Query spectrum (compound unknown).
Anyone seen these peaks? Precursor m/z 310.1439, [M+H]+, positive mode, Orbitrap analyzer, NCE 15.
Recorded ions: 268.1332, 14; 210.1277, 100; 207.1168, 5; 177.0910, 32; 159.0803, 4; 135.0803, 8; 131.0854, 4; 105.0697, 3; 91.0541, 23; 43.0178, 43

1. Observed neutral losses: C2H2O (ketene) to 268.1332
2. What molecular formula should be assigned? C19H19NO3
3. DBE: 11
4. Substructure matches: ester; lactam; benzene ring
5. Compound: 1-benzyl-2-(4-methylphenyl)-4-oxo-3-azetidinyl acetate
6. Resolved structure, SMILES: CC(=O)OC1C(=O)N(Cc2ccccc2)C1c1ccc(C)cc1
